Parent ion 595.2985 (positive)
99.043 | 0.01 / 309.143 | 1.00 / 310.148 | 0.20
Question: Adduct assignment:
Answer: [2M+Na]+
Question: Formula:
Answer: C14H18N6O
Question: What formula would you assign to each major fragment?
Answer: 309.143 C14H18N6NaO+
Question: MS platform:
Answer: Bruker timsTOF Pro 2
Question: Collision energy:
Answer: 60 eV
Question: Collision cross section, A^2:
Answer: 235.9
